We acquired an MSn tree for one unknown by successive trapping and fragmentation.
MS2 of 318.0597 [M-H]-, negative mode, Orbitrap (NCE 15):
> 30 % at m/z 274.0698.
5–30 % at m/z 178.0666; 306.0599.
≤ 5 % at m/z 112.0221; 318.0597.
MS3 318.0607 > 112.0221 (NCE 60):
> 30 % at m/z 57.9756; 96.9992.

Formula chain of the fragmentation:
C16H13FNO3S- -(C11H7FO3)-> C5H6NS-
FORMULA	C16H14FNO3S
SMILES	O=C(O)c1ccc(CNC(=O)C2CC2c2ccc(F)cc2)s1
